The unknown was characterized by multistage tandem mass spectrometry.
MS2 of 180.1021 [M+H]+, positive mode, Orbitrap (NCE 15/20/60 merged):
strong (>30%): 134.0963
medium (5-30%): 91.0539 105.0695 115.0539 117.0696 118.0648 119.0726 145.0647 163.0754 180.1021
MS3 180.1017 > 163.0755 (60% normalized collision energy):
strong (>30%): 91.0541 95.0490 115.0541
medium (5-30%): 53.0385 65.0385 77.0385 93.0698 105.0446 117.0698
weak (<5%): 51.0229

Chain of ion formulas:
C10H14NO2+ -(H3N)-> C10H11O2+
- Formula: C10H13NO2
- Compound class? Organic acids and derivatives > Carboxylic acids and derivatives
- Compound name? 3-Methyl-L-phenylalanine
- Translate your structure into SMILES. Cc1cccc(CC(N)C(=O)O)c1
